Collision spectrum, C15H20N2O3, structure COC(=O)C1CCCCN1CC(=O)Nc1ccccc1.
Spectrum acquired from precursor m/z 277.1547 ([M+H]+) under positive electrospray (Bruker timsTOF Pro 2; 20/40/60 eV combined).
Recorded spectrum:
strong (>30%): 96.0811 128.1075 156.1024 217.1341
medium (5-30%): 98.0968 277.1551
weak (<5%): 68.0499 106.0654
CCS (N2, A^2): 164.2
